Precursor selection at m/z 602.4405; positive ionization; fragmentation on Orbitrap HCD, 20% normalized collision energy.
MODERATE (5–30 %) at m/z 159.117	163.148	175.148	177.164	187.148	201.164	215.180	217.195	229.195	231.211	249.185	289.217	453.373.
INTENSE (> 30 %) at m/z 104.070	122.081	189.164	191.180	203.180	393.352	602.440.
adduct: [M+H]+
neutral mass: 601.4342
fragments: 203.180 C15H23+; 191.180 C14H23+; 104.070 C4H10NO2+
formula: C36H59NO6
smiles: C=C(C)C1CCC2(C(=O)OCC(N)(CO)CO)CCC3(C)C(CCC4C5(C)CCC(OC(C)=O)C(C)(C)C5CCC43C)C12
